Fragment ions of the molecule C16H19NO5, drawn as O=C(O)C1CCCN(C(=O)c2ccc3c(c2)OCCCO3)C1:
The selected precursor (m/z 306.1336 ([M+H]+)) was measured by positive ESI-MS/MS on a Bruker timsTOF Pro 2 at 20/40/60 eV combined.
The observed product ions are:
30-100%	177.055 [C10H9O3+]
5-30%	306.134 [C16H20NO5+] 149.024 [C8H5O3+] 121.029 [C7H5O2+] 137.024 [C7H5O3+]
0-5%	107.013 [C6H3O2+] 93.070 [C7H9+] 288.123 [C16H18NO4+] 77.039 [C6H5+]
CCS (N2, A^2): 170.4
